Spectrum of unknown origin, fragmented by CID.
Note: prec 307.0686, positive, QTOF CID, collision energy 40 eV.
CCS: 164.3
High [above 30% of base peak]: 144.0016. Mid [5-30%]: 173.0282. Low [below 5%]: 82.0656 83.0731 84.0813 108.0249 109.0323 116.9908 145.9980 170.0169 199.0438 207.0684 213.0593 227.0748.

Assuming [M+H]+, subtracting the adduct gives 307.0686 - 1.0073 = 306.0613 Da for the neutral.
Q: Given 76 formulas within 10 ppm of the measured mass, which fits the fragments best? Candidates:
C15H9F3N2O2 -0.9 ppm, 100%
C12H16ClFN2O2S +2.7 ppm, 100%
C8H9F3N8S -3.2 ppm, 100%
Candidates C12H16ClFN2O2S and C15H9F3N2O2 explain the spectrum equally; C12H16ClFN2O2S is correct (+2.7 ppm, RDBE 5).
Diagnostic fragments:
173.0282 C7H7ClFN2+, loss of C5H10O2S
144.0016 C6H4ClFN+, loss of C6H13NO2S
84.0813 C5H10N+, loss of C7H7ClFNO2S; tetrahydropyridinium (piperidine type)
82.0656 C5H8N+, loss of C7H9ClFNO2S
Fragment-to-structure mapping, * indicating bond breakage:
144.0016 *Cc1c(Cl)ccnc1F
84.0813 *C1CCCN(*)C1
82.0656 *C1CCCN(*)C1
Which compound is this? 4-chloro-2-fluoro-3-[(3-methanesulfonylpiperidin-1-yl)methyl]pyridine, C12H16ClFN2O2S, SMILES CS(=O)(=O)C1CCCN(Cc2c(Cl)ccnc2F)C1.
WARNING: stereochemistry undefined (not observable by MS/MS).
